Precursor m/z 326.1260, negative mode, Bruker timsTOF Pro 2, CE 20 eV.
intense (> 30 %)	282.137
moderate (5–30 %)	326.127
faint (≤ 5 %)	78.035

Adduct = [M-H]-
Formula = C16H17N5O3
Groups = carboxylic acid, amide, pyridine, piperidine, pyrimidine
Smiles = N(C(=O)c1ccc(C(=O)O)nc1)C1CCN(c2ncccn2)CC1
